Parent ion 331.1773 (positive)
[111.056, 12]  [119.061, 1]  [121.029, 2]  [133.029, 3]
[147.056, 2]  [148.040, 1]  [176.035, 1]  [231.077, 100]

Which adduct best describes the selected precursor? [M+H]+. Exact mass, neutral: 330.1692. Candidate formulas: C14H23FN4O4 (-0.9 ppm), C17H22N4O3 (+2.5 ppm), C9H26N6O5S (+4.5 ppm), C13H26F3N2O2P (+4.9 ppm); 39 CHNOPSFCl formulas within 10 ppm. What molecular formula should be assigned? C17H22N4O3. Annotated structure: o1nc(COc2ccc(C(=O)NCC(N)C3CC3)cc2)nc1CC. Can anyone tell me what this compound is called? N-(2-amino-2-cyclopropylethyl)-4-[(5-ethyl-1,2,4-oxadiazol-3-yl)methoxy]benzamide. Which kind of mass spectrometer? Bruker timsTOF Pro 2. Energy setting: 40 eV. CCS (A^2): 194.0.
